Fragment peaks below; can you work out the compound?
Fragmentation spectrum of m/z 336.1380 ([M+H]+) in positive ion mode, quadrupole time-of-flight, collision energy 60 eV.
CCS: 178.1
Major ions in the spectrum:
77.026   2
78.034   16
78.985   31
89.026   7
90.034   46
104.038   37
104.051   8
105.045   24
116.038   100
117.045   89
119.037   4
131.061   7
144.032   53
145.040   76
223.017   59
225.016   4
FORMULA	C16H21N3O3S
GROUPS	amide, sulfone, pyridine, pyrrolidine, imidazole
SMILES	CC(C)C1CCCN1C(=O)c1nc(S(C)(=O)=O)n2ccccc12
NAME	1-{3-methanesulfonylimidazo[1,5-a]pyridine-1-carbonyl}-2-(propan-2-yl)pyrrolidine
